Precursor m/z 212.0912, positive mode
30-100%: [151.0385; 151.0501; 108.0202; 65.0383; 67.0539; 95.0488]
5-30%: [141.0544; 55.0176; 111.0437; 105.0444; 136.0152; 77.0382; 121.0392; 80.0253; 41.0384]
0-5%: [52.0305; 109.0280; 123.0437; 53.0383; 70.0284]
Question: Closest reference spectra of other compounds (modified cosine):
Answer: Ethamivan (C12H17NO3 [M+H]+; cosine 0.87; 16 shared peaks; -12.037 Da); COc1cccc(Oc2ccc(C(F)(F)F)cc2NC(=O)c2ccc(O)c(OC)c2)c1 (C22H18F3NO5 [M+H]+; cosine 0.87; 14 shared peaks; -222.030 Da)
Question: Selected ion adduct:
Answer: [M+H]+
Question: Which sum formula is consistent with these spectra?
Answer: C10H13NO4
Question: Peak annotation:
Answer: 151.0385 C8H7O3+; 136.0152 C7H4O3+; 111.0437 C6H7O2+; 108.0202 C6H4O2+; 95.0488 C6H7O+; 67.0539 C5H7+; 65.0383 C5H5+; 55.0176 C3H3O+
Question: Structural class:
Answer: Phenols
Question: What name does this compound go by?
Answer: Bryonamide B
Question: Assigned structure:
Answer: COc1cc(C(=O)NCCO)ccc1O
Question: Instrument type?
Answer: Orbitrap ID-X
Question: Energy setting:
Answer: NCE 60%
